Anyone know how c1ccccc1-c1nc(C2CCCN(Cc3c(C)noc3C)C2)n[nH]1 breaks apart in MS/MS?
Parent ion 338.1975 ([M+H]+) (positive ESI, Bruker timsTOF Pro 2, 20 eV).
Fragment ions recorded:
+ (≤ 5 %): 68.0502 [C4H6N+] 241.1452 [C14H17N4+]
++ (5–30 %): 227.1294 [C13H15N4+]
+++ (> 30 %): 110.0606 [C6H8NO+] 229.1454 [C13H17N4+] 338.1982 [C19H24N5O+]
